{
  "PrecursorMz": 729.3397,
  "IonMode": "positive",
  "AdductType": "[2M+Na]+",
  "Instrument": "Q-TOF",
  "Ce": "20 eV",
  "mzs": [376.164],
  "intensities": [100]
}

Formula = C20H23N3O3
Fragments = 376.164 C20H23N3NaO3+
